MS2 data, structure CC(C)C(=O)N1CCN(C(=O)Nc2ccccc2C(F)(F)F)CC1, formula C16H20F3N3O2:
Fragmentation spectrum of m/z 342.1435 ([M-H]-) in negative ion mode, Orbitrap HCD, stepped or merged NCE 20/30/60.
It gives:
+++ (above 30% of base peak): [86.0606, 155.1184, 342.1431]
++ (5-30%): [41.9981, 100.0763, 186.0166]
+ (below 5%): [160.0377]
